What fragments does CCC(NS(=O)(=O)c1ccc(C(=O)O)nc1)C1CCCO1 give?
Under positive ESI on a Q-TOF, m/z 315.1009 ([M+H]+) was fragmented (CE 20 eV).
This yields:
71.050,11.0 <C4H7O+>; 113.097,32.8 <C7H13O+>; 128.108,29.8 <C7H14NO+>; 203.013,18.1 <C6H7N2O4S+>; 243.043,10.2 <C9H11N2O4S+>; 269.096,51.3 <C12H17N2O3S+>; 297.090,56.7 <C13H17N2O4S+>; 315.101,100.0 <C13H19N2O5S+>
